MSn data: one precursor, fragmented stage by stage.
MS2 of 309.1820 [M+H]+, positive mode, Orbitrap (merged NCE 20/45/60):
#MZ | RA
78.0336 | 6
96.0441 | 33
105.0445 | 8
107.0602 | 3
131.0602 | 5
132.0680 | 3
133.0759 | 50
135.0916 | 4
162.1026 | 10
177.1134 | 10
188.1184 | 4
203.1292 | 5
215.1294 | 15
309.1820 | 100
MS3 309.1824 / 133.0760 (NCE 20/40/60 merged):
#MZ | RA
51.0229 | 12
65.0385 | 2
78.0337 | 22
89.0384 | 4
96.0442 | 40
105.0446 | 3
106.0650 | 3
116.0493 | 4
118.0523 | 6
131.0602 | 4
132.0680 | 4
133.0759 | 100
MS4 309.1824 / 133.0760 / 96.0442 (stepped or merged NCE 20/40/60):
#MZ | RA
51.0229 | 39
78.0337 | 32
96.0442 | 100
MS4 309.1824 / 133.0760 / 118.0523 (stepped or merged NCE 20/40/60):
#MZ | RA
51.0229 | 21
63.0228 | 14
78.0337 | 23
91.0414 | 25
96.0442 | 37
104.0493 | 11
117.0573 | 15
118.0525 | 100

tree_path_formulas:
C17H21N6+, minus C9H12N4 gives C8H9N2+, minus CH3 gives C7H6N2+
Give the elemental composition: C17H20N6. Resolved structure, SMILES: Cc1cc(N(C)C2CN(c3ccccn3)C2)n2nc(C)cc2n1.
